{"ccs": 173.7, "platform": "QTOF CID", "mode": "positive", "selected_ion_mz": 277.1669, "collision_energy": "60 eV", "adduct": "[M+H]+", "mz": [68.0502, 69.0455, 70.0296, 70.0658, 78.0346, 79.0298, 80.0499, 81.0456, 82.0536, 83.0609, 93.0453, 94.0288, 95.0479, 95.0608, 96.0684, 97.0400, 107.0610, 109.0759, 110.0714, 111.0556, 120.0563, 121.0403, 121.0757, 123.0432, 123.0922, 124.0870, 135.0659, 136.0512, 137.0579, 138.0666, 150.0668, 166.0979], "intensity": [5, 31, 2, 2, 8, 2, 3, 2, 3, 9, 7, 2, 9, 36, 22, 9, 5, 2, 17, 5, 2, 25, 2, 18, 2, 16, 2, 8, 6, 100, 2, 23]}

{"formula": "C14H20N4O2", "smiles": "CCn1nc(C)c(NC(=O)c2cc(C(C)C)on2)c1C"}
